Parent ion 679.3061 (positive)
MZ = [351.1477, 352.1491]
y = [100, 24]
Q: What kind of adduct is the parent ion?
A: [2M+Na]+
Q: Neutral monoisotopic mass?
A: 328.1587
Q: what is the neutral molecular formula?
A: C19H21FN2O2
Q: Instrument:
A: Bruker timsTOF Pro 2
Q: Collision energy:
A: 20/40/60 eV combined
Q: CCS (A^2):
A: 280.0
